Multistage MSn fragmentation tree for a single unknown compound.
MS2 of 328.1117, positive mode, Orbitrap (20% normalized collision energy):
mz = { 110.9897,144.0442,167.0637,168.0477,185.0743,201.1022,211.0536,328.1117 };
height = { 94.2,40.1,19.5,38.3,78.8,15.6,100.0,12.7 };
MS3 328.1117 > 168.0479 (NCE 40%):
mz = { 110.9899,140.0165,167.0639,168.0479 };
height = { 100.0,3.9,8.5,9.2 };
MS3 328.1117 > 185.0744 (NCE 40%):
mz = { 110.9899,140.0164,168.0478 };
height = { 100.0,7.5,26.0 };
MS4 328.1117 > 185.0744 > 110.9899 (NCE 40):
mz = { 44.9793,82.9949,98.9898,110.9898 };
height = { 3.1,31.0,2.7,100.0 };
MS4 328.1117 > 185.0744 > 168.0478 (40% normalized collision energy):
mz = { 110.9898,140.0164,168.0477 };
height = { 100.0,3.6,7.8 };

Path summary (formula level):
C17H18N3O2S+ -(C9H8N2O)-> C8H10NOS+
C17H18N3O2S+ -(C9H5NO)-> C8H13N2OS+ -(C3H10N2)-> C5H3OS+
C17H18N3O2S+ -(C9H5NO)-> C8H13N2OS+ -(H3N)-> C8H10NOS+
adduct	[M+H]+
formula	C17H17N3O2S
smiles	O=C(NCCCNC(=O)c1cccs1)c1cc2ccccc2[nH]1
